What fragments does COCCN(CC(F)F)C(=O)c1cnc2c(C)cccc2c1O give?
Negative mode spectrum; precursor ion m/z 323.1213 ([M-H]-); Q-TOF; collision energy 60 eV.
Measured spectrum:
mz	Height	ion
116.050	162	C8H6N-
129.058	331
154.067	166	C11H8N-
156.046	126	C10H6NO-
157.053	334	C10H7NO-
158.061	634	C10H8NO-
182.058	823
183.057	999	C11H7N2O-
184.040	134	C11H6NO2-
196.064	287	C12H8N2O-
197.048	137	C12H7NO2-
